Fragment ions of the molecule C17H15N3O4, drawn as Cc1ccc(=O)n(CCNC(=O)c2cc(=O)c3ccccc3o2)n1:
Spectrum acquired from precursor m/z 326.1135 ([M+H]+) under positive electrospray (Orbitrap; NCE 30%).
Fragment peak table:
• 111.0550|15 C5H7N2O+
• 137.0707|23 C7H9N2O+
• 173.0231|2 C10H5O3+
• 216.0656|100 C12H10NO3+
• 326.1125|3 C17H16N3O4+
